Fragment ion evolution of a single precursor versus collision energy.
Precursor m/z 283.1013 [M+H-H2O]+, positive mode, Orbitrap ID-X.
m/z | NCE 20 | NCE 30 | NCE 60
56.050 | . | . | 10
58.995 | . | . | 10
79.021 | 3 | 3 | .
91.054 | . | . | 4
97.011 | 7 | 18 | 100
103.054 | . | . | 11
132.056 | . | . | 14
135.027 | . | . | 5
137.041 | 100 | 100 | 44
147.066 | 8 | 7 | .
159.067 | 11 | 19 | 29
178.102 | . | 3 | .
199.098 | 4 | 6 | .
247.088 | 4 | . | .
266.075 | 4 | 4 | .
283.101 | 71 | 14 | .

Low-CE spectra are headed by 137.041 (C8H9S+); high-CE spectra are headed by 97.011 (C5H5S+).
1. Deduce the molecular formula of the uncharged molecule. C15H16N4OS
2. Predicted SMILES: CC(O)(CNc1ncnc2cnccc12)Cc1ccsc1
